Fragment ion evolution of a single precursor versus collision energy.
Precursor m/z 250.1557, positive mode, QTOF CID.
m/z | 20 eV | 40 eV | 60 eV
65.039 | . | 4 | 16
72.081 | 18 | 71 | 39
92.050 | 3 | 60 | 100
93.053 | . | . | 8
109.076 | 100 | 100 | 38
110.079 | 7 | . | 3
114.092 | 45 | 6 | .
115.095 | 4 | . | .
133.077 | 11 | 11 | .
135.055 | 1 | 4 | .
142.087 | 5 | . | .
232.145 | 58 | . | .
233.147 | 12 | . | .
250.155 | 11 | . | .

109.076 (C6H9N2+) is most intense at low collision energy but is overtaken by 92.050 (C6H6N+) at high collision energy.
Adduct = [M+H]+
Formula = C13H19N3O2
Smiles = CC(=O)NC(C(=O)Nc1cccc(C)n1)C(C)C
